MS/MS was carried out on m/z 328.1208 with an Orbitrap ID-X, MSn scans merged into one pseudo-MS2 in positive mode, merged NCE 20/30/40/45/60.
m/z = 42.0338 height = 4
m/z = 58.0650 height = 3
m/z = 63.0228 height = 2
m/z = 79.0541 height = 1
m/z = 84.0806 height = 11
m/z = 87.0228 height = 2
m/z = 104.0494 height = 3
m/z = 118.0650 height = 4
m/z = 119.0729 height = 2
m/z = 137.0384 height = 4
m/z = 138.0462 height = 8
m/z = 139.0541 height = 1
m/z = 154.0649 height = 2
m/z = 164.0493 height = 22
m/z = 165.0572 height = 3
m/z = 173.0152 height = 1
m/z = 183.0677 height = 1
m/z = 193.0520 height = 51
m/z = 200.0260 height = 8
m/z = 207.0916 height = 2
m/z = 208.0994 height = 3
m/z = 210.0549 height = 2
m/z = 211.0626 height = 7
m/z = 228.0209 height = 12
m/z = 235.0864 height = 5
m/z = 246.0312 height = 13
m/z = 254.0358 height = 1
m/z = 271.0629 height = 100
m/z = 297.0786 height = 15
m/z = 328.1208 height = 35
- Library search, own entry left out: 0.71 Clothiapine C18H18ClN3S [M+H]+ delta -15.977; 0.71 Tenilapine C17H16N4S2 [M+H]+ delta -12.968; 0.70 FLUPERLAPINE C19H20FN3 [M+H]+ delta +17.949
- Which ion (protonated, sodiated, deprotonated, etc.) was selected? [M+H]+
- Write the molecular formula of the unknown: C18H18ClN3O
- Key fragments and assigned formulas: 297.0786 C17H14ClN2O+; 271.0629 C15H12ClN2O+; 228.0209 C13H7ClNO+; 200.0260 C12H7ClN+; 193.0520 C10H10ClN2+; 164.0493 C12H6N+; 138.0462 C11H6+; 84.0806 C5H10N+
- Neutral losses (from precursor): CH5N (methylamine) to 297.0786
- Into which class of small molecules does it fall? Dibenzoxazepines
- Can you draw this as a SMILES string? CN1CCN(C2=Nc3ccccc3Oc3ccc(Cl)cc32)CC1
- Which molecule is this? loxapine
